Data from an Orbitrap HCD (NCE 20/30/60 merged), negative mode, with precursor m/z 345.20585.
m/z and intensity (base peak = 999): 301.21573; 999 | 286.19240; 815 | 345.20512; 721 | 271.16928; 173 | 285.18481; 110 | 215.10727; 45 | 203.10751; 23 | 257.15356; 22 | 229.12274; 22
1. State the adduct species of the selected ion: [M-H]-
2. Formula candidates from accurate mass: C16H30F4O3 (+0.1 ppm), C12H29F3N6S (+1.4 ppm), C9H28ClFN10O (+3.2 ppm), C21H30O4 (-3.7 ppm); 12 CHNOPSFCl formulas within 5 ppm
3. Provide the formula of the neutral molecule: C21H30O4
4. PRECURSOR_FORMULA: C21H29O4-
5. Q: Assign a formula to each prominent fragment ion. 301.21573 C20H29O2-; 286.19240 C19H26O2-; 285.18481 C19H25O2-; 271.16928 C18H23O2-; 215.10727 C14H15O2-
6. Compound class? Lipids and lipid-like molecules > Prenol lipids > Diterpenoids
7. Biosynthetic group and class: Terpenoids / Diterpenoids / Abietane diterpenoids
8. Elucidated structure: COC(=O)C12CCCC(C)(C)C1CCc1cc(C(C)C)c(O)c(O)c12
9. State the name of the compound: Methyl Carnosate
10. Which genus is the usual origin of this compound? Salvia
